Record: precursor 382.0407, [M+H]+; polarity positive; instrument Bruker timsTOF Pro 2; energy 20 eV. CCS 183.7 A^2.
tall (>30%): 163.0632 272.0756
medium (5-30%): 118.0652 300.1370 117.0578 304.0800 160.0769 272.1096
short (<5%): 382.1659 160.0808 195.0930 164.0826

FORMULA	C16H15NO6S2
NAME	1-(2-methanesulfonylbenzenesulfonyl)-2,3-dihydro-1H-indole-2-carboxylic acid
SMILES	CS(=O)(=O)c1ccccc1S(=O)(=O)N1c2ccccc2CC1C(=O)O
